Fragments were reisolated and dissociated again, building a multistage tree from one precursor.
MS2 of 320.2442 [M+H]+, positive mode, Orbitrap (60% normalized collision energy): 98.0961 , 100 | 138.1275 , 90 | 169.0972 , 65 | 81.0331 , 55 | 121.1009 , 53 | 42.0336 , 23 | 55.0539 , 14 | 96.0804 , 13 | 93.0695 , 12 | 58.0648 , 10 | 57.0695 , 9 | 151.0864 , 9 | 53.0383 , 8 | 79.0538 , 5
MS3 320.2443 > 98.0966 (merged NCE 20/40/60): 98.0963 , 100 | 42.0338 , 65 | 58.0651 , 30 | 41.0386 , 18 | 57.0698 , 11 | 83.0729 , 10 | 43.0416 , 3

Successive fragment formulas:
C17H30N5O+ -(C11H18N4O)-> C6H12N+
Formula	C17H29N5O
Smiles	CC1(C)CC(=NNC(=O)c2cc(C(C)(C)C)[nH]n2)CC(C)(C)N1
Name	3-tert-butyl-N'-(2,2,6,6-tetramethyl-4-piperidinylidene)-1H-pyrazole-5-carbohydrazide
